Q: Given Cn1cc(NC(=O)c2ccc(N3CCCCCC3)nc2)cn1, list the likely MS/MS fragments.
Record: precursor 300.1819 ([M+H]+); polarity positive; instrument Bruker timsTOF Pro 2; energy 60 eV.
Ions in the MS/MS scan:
strong (>30%): 78.034 [C5H4N+] 93.045 [C5H5N2+] 105.045 [C6H5N2+] 106.053 [C6H6N2+] 121.040 [C6H5N2O+] 133.040 [C7H5N2O+]
medium (5-30%): 66.034 [C4H4N+] 96.056 [C4H6N3+] 119.061 [C7H7N2+] 120.068 [C7H8N2+] 124.051 [C5H6N3O+] 132.056 [C7H6N3+] 135.056 [C7H7N2O+] 147.055 [C8H7N2O+] 161.072 [C9H9N2O+] 201.077 [C10H9N4O+]
